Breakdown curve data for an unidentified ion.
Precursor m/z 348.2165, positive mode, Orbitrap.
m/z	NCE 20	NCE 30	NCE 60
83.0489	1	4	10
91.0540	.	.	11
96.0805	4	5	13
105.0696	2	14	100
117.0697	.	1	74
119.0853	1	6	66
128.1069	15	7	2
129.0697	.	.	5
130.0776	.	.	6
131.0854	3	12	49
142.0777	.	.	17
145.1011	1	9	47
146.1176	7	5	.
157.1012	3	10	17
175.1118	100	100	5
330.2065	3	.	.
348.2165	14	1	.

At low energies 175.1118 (C12H15O+) dominates the spectrum; 105.0696 (C8H9+) does so at high energies.
Q: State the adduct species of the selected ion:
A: [M+H]+
Q: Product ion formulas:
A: 175.1118 C12H15O+, 157.1012 C12H13+, 145.1011 C11H13+, 142.0777 C11H10+, 131.0854 C10H11+, 128.1069 C7H14NO+, 119.0853 C9H11+, 117.0697 C9H9+
Q: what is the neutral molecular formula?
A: C20H29NO4
Q: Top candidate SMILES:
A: COCC1(O)CCN(C(=O)C2(c3ccc(C)cc3)CCOCC2)CC1
